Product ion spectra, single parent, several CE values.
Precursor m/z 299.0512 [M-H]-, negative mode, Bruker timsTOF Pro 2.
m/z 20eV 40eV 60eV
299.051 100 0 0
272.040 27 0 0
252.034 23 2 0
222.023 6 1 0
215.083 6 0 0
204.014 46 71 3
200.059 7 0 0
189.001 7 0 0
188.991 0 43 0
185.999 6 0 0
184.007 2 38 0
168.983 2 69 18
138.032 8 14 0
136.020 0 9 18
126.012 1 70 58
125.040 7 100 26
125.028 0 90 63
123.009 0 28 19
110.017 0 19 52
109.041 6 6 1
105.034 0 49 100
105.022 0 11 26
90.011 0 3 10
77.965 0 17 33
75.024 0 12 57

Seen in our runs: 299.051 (C12H12FN2O4S-) tops the low-energy scan, 105.034 (C7H5O-) tops the high-energy scan.
FRAGMENTS: 252.034 C11H10NO4S-, 204.014 C7H7FNO3S-, 184.007 C7H6NO3S-, 168.983 C6H3NO3S-, 125.040 C7H6FO-, 110.017 C6H3FO-, 105.034 C7H5O-, 90.011 C6H2O-
FORMULA: C12H13FN2O4S
SMILES: COc1ccc(S(=O)(=O)Nc2onc(C)c2C)c(F)c1
NAME: N-(3,4-dimethyl-1,2-oxazol-5-yl)-2-fluoro-4-methoxybenzene-1-sulfonamide
